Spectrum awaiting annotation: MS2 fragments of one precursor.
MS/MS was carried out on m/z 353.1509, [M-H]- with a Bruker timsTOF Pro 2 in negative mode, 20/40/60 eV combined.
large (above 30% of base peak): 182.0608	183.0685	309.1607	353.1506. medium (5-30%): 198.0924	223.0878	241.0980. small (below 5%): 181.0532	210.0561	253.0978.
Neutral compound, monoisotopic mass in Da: 354.1580
Report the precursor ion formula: C20H21N2O4-
Peak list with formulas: 309.1607 C19H21N2O2-, 241.0980 C14H13N2O2-, 223.0878 C14H11N2O-, 198.0924 C13H12NO-, 182.0608 C12H8NO-
Which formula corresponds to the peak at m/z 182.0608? C12H8NO-
Losses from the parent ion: CO2 (carbon dioxide) to 309.1607
What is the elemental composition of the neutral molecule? C20H22N2O4
Anyone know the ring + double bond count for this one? 11
Which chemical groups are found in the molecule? carboxylic acid, amide, methoxy, aniline nitrogen, benzene ring, piperidine
Name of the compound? 1-{2-[(3-methoxyphenyl)amino]benzoyl}piperidine-3-carboxylic acid
Structure, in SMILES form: c1(Nc2ccccc2C(=O)N2CCCC(C(=O)O)C2)cccc(OC)c1
